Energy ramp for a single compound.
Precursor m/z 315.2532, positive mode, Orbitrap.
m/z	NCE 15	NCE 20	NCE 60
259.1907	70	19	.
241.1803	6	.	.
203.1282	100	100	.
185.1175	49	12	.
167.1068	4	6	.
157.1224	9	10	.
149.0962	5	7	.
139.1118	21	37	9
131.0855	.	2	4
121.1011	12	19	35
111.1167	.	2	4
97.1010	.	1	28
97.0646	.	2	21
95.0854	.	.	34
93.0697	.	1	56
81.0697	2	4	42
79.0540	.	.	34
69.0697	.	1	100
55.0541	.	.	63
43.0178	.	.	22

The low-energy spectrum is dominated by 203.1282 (C10H19O4+), the high-energy spectrum by 69.0697 (C5H9+).
Ion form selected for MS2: [M+H]+. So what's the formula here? C18H34O4. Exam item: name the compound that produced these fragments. Dibutyl sebacate. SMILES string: CCCCOC(=O)CCCCCCCCC(=O)OCCCC.
